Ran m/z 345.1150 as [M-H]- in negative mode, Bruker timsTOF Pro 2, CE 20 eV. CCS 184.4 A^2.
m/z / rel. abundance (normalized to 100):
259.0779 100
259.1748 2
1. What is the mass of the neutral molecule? 346.1217
2. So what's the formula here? C19H19FO5
3. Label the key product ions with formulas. 259.0779 C15H12FO3-
4. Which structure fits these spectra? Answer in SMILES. COc1cc(-c2cc3c(cc2OC(C)(C)C(=O)O)OCC3)ccc1F
